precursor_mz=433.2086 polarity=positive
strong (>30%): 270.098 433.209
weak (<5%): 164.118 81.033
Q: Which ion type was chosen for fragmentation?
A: [M+H]+
Q: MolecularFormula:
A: C22H24N8O2
Q: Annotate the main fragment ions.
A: 270.098 C13H12N5O2+
Q: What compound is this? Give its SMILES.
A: O=C(CCc1nnc2ccc(NCc3ccco3)nn12)N1CCN(c2ccccn2)CC1
Q: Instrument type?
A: Orbitrap ID-X
Q: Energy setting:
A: 20% (normalized)
